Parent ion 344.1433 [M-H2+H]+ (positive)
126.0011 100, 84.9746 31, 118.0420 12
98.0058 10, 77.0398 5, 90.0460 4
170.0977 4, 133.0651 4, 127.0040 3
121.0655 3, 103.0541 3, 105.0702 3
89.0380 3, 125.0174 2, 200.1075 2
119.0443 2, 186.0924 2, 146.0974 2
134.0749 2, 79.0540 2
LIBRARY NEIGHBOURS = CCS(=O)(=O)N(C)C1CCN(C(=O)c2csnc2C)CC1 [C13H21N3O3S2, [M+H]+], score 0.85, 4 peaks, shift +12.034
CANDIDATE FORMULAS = C18H23N3O2S (+1.7 ppm), C15H25Cl2N5 (+8.6 ppm), C13H21F2N7S (-8.8 ppm); 58 CHNOPSFCl formulas within 10 ppm
FORMULA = C18H23N3O2S
DIAGNOSTIC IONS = 77.0398 = phenyl
GROUPS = amide; methoxy; tertiary amine; benzene ring; pyrrolidine
SMILES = c1(C(=O)NC(CN2CCCC2)c2ccc(OC)cc2)csnc1C
INSTRUMENT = Bruker timsTOF Pro 2
COLLISION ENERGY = 60 eV
CCS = 185.7
